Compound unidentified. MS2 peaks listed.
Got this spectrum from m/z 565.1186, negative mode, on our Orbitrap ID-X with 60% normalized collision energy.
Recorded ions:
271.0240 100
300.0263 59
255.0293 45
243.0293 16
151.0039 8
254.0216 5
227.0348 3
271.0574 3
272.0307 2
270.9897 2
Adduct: [M-H]-
Formula: C25H26O15
Smiles: O=c1c(OC2OC(CO)C(O)C2OC2OCC(O)C(O)C2O)c(-c2ccc(O)c(O)c2)oc2cc(O)cc(O)c12
Name: Quercetin 3-xylosyl-(1->2)-alpha-L-arabinofuranoside
Reported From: Persoonia gunnii, Cenarrhenes nitida, Bellendena montana and others
